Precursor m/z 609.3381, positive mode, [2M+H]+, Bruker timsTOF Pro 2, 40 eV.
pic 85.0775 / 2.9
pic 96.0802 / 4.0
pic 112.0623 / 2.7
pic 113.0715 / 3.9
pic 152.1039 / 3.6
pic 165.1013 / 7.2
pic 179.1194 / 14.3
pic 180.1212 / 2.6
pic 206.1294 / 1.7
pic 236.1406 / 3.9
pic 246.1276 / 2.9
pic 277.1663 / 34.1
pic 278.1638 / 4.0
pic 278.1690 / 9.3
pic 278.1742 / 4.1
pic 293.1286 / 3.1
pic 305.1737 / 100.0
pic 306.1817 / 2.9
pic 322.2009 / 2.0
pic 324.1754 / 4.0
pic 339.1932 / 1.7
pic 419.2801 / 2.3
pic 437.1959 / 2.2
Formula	C14H20N6O2
Rdbe	8
Smiles	Cn1cc(OC2CCCC2NC(=O)Cc2cnnn2C)cn1
